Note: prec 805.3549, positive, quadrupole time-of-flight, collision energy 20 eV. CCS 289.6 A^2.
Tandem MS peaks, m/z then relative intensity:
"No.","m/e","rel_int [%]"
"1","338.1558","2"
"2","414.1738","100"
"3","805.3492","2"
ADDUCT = [2M+Na]+
FORMULA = C19H23F2N5O2
PRECURSOR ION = C38H46F4N10NaO4+
